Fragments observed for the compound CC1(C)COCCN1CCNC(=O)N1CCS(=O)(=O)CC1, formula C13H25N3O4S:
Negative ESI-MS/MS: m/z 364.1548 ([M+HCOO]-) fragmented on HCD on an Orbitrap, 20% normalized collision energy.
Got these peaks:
{"m_z": [364.1552, 318.1493, 226.1559, 134.0276, 44.9977], "relInt": [3, 100, 4, 42, 88]}
